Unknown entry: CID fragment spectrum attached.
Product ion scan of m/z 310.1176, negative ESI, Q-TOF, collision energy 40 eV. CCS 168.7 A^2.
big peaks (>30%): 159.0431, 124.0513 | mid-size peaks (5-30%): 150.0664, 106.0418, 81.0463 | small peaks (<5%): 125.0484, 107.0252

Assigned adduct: [M-H]-. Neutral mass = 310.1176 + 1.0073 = 311.1249 Da.
Candidates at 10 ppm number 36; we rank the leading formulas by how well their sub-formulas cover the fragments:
C13H13N9O +1.8 ppm, 100%
C12H17N5O5 +6.1 ppm, 100%
C17H17N3O3 -6.8 ppm, 100%
C15H16F3N3O +1.1 ppm, 99%
Both C15H16F3N3O and C13H13N9O account for the product ions equally. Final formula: C15H16F3N3O (+1.1 ppm, RDBE 8).
Top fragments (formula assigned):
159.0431 C8H6F3-, loss of C7H9N3O
150.0664 C7H8N3O-, loss of C8H7F3
124.0513 C5H6N3O-, loss of C10H9F3
81.0463 C4H5N2-, loss of C11H10F3NO
Which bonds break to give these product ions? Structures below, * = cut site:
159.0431 *Cc1ccc(C(F)(F)F)cc1
150.0664 *C(C)NC(=O)Cc1ncc[nH]1
124.0513 *NC(=O)Cc1ncc[nH]1
81.0463 *Cc1ncc[nH]1
Hit: 2-(1H-imidazol-2-yl)-N-{1-[4-(trifluoromethyl)phenyl]propan-2-yl}acetamide, C15H16F3N3O, C(=O)(Cc1ncc[nH]1)NC(C)Cc1ccc(C(F)(F)F)cc1
